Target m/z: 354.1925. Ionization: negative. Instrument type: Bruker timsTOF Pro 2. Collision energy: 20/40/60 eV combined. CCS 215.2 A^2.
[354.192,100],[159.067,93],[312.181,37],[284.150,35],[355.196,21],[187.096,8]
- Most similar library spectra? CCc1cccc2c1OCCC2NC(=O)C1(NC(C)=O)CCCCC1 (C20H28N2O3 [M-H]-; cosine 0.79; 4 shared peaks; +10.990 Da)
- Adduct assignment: [M-H]-
- What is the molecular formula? C19H25N5O2
- Peak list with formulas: 312.181 C17H22N5O-; 284.150 C15H18N5O-; 159.067 C8H7N4-
- Substructures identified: amide; pyridine
- Structure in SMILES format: C1(c2nnc3ccc(NC(=O)C(NC(C)=O)C4CCCC4)cn23)CCC1
